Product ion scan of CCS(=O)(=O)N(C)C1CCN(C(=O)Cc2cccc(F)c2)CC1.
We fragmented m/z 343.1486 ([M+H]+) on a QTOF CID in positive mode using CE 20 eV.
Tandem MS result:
mz,intensity,formula
84.0810,51,C5H10N+
150.0722,5,C9H9FN+
178.0669,16,C10H9FNO+
207.1174,4,
220.1136,100,C13H15FNO+
343.1491,58,C16H24FN2O3S+
